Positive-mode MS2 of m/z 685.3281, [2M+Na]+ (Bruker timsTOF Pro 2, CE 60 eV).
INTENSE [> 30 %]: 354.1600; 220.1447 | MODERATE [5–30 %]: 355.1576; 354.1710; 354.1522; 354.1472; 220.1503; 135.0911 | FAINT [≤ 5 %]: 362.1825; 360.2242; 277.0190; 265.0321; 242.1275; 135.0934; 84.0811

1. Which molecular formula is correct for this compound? C18H22FN3O2
2. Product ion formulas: 220.1447 C12H18N3O+; 135.0911 C8H11N2+
3. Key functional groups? amide; benzene ring; pyrrolidine; pyrazole; aryl fluoride
4. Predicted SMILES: c1cccc(F)c1OCCCC(=O)N1CCCC1c1cnn(C)c1
